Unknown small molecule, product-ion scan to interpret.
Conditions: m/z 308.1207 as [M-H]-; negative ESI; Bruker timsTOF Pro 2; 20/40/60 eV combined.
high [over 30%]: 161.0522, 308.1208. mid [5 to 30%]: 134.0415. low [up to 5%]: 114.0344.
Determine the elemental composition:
C18H16FN3O
Structure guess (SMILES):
O=C(CCCc1ccccn1)Nc1cnc2c(F)cccc2c1
